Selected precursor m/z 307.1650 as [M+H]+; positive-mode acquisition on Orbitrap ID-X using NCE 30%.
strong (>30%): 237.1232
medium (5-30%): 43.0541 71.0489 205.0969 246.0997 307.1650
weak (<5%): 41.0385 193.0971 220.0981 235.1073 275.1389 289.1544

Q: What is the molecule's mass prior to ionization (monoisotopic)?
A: 306.1580
Q: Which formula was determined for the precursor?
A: C16H23N2O4+
Q: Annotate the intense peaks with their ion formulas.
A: 289.1544 C16H21N2O3+; 246.0997 C13H14N2O3+; 237.1232 C12H17N2O3+; 205.0969 C11H13N2O2+; 71.0489 C4H7O+; 43.0541 C3H7+; 41.0385 C3H5+
Q: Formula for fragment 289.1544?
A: C16H21N2O3+
Q: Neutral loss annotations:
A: H2O (water) to 289.1544
Q: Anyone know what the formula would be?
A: C16H22N2O4
Q: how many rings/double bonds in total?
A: 7
Q: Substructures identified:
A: ester; amide; methoxy; aniline nitrogen; benzene ring; morpholine
Q: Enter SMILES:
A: CCCC(=O)Nc1cc(C(=O)OC)ccc1N1CCOCC1
Q: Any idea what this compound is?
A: methyl 3-(butyrylamino)-4-(4-morpholinyl)benzoate
